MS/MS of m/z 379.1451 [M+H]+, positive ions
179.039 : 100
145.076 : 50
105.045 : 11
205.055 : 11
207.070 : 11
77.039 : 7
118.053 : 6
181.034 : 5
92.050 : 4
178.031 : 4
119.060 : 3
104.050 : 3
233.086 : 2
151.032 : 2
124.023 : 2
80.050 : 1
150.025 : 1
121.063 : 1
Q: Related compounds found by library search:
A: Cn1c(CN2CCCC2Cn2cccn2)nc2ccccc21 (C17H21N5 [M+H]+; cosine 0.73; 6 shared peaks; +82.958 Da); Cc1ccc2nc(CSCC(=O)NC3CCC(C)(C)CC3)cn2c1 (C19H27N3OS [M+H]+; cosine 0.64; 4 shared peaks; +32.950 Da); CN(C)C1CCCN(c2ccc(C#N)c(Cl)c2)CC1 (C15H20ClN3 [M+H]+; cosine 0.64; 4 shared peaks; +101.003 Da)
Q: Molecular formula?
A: C18H18N8S
Q: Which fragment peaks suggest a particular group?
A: 77.039 = phenyl
Q: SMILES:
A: CCn1c(SC(C)c2nnnn2-c2ccccc2)nnc1-c1ccncc1
Q: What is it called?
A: 4-(4-ethyl-5-{[1-(1-phenyl-1H-1,2,3,4-tetrazol-5-yl)ethyl]sulfanyl}-4H-1,2,4-triazol-3-yl)pyridine
Q: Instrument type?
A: Bruker timsTOF Pro 2
Q: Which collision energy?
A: 40 eV
Q: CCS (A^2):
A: 194.5
